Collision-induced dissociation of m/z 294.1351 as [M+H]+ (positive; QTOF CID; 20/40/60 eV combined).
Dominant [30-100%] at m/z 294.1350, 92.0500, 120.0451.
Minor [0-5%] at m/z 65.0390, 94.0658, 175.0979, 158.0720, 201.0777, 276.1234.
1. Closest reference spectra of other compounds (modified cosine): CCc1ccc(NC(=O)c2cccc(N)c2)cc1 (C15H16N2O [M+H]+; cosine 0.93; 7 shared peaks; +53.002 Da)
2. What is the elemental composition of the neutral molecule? C16H15N5O
3. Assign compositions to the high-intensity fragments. 120.0451 C7H6NO+, 94.0658 C6H8N+, 92.0500 C6H6N+
4. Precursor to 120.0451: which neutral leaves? C9H10N4
5. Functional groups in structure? amide, benzene ring, pyridine
6. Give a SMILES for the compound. c1ccc(-c2ncn(C)n2)cc1NC(=O)c1ccc(C)nc1
